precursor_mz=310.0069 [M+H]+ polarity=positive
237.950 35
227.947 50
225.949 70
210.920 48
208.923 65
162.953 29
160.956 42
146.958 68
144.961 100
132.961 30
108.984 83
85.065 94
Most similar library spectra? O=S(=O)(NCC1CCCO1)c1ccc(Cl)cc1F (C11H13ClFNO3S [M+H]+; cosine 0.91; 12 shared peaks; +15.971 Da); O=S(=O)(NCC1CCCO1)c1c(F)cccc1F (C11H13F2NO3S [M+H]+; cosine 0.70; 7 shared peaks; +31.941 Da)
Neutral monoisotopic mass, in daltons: 308.9993
Anyone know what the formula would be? C11H13Cl2NO3S
Which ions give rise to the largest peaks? 225.949 C6H6Cl2NO2S+, 208.923 C6H3Cl2O2S+, 144.961 C6H3Cl2+, 108.984 C6H2Cl+, 85.065 C5H9O+
Report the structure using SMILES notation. O=S(=O)(NCC1CCCO1)c1c(Cl)cccc1Cl
Give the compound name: 2,6-dichloro-N-[(oxolan-2-yl)methyl]benzene-1-sulfonamide
Which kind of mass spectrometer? Bruker timsTOF Pro 2
Energy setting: stepped 20/40/60 eV
Collision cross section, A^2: 158.2
